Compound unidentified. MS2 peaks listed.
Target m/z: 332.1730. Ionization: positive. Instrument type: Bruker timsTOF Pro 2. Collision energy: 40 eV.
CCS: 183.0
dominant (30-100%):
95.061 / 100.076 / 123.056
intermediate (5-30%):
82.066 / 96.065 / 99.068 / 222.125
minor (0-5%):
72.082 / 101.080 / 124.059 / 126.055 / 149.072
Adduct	[M+H]+
Neutral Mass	331.1644
Precursor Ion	C16H22N5O3+
Fragments	123.056 C6H7N2O+, 100.076 C5H10NO+, 95.061 C5H7N2+
Diagnostic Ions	100.076 = methylene-morpholinium
Formula	C16H21N5O3
Rdbe	9
Groups	amide, morpholine, pyrazole
Smiles	CC1OCCN(C(=O)Cc2ccnn2C)C1c1nc(C2CC2)no1
